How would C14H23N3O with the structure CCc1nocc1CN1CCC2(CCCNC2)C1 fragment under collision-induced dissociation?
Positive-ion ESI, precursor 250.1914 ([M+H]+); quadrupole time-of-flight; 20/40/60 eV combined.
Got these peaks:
82.029 237
110.097 58
112.113 85
124.112 68
139.123 99
141.139 481
250.192 999
